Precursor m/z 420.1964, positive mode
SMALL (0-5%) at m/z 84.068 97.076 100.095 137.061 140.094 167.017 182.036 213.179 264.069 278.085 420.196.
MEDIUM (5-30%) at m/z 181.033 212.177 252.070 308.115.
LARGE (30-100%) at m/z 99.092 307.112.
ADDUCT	[M+H]+
CANDIDATE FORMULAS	C21H29N3O4S (+3.0 ppm), C21H29F4NOS (-3.5 ppm), C15H34NO10P (-6.9 ppm), C17H31ClN5O3P (+9.1 ppm); 119 CHNOPSFCl formulas within 10 ppm
FORMULA	C21H29N3O4S
PRECURSOR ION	C21H30N3O4S+
SMILES	C1CCCCN1C(=O)CN1CCN(C(=O)CSc2ccc3c(c2)OCCO3)CC1
NAME	2-(2,3-dihydro-1,4-benzodioxin-6-ylsulfanyl)-1-{4-[2-oxo-2-(piperidin-1-yl)ethyl]piperazin-1-yl}ethan-1-one
INSTRUMENT	Bruker timsTOF Pro 2
COLLISION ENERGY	40 eV
CCS	201.3
